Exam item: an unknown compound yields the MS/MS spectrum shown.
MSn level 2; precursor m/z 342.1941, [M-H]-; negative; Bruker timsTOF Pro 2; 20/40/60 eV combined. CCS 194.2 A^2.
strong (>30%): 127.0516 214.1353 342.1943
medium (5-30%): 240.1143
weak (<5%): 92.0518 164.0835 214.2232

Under [M-H]-, neutral M equals 342.1941 + 1.0073 = 343.2014 Da.
Candidates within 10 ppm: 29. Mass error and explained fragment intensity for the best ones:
C9H27FN9O2P +1.3 ppm, 99%
C18H25N5O2 +1.6 ppm, 99%
C16H24F3N5 +8.7 ppm, 76%
C13H23F2N9 -9.0 ppm, 76%
C18H30FNO2S +9.5 ppm, 72%
Fragment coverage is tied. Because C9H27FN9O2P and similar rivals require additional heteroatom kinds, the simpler C18H25N5O2 is chosen (+1.6 ppm; RDBE 9).
Formulas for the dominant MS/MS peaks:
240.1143 C14H14N3O-, loss of C4H10N2O
214.1353 C13H16N3-, loss of C5H8N2O2
164.0835 C8H10N3O-, loss of C10H14N2O
127.0516 C5H7N2O2-, loss of C13H17N3
Taken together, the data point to CN(CC(N)=O)CC(=O)Nc1cc(C(C)(C)C)nn1-c1ccccc1 (C18H25N5O2).
